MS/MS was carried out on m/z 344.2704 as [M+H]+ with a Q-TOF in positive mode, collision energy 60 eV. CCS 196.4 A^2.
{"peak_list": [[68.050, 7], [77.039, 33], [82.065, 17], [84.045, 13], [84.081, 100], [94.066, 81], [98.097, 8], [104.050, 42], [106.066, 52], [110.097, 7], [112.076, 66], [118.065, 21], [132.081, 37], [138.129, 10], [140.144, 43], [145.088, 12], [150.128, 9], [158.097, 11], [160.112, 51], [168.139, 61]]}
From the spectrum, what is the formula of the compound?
C21H33N3O
Composition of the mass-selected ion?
C21H34N3O+
Which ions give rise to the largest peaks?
168.139 C10H18NO+, 160.112 C11H14N+, 140.144 C9H18N+, 112.076 C6H10NO+, 106.066 C7H8N+, 104.050 C7H6N+, 94.066 C6H8N+, 84.081 C5H10N+
Suggested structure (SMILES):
CC(C)CN1CCC(C(=O)NC2CCN(c3ccccc3)CC2)CC1
